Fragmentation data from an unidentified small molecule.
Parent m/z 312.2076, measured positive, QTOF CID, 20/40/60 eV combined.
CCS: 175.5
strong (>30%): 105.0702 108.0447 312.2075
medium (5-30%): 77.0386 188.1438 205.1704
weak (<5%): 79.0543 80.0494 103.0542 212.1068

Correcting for [M+H]+, the parent compound comes out at 312.2076 - 1.0073 = 311.2003 Da.
Exam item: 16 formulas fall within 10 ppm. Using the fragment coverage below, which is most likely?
C19H25N3O +1.8 ppm, 100%
C16H26FN3O2 -1.9 ppm, 99%
C16H29N3OS -9.0 ppm, 99%
Fragment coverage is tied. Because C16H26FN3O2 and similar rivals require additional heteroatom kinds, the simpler C19H25N3O is chosen (+1.8 ppm; RDBE 9).
Fragment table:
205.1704 C13H21N2+, loss of C6H5NO
188.1438 C13H18N+, loss of C6H8N2O
108.0447 C6H6NO+, loss of C13H20N2
105.0702 C8H9+, loss of C11H17N3O
77.0386 C6H5+, loss of C13H21N3O; phenyl
These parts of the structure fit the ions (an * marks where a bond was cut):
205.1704 *NC1CCN(Cc2ccccc2C)CC1
188.1438 *C1CCN(Cc2ccccc2C)CC1
108.0447 *C(=O)c1cc[nH]c1C
105.0702 *Cc1ccccc1C
Solution: 2-methyl-N-{1-[(2-methylphenyl)methyl]piperidin-4-yl}-1H-pyrrole-3-carboxamide (C19H25N3O), SMILES Cc1ccccc1CN1CCC(NC(=O)c2cc[nH]c2C)CC1.
